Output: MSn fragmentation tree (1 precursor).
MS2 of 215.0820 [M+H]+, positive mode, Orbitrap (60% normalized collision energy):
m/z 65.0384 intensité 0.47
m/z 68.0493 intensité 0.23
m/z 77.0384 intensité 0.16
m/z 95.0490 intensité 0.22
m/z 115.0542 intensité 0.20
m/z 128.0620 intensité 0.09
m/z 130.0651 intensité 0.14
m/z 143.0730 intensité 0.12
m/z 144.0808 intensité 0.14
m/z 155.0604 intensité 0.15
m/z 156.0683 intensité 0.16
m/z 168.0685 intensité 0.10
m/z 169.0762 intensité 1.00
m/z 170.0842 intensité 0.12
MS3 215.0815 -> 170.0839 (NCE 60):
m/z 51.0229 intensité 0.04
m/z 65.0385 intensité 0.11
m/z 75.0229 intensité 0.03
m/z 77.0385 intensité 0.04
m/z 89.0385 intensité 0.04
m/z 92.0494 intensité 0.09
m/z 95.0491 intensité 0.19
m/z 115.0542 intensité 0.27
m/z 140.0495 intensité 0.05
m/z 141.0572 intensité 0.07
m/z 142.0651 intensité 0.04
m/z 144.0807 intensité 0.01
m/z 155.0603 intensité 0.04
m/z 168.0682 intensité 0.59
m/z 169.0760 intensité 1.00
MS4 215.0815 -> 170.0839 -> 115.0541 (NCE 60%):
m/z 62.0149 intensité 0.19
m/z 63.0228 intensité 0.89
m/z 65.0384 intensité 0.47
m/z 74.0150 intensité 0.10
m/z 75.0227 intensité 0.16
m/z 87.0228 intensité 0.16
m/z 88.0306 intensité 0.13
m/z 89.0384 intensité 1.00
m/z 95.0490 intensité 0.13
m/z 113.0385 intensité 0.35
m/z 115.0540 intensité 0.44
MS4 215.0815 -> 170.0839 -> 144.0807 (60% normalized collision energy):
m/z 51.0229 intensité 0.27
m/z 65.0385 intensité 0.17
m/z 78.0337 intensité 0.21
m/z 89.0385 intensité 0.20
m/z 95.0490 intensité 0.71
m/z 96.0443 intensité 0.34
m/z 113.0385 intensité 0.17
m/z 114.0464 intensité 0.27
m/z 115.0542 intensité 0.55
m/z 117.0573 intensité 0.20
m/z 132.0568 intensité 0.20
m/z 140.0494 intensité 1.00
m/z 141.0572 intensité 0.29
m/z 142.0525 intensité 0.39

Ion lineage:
C12H11N2O2+ -(CHO2)-> C11H10N2+ -(CN)-> C10H10N+
Deduce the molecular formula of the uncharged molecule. C12H10N2O2. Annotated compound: 4-(6-METHYLPYRIDAZIN-3-YL)BENZOIC ACID. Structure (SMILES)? Cc1ccc(-c2ccc(C(=O)O)cc2)nn1.
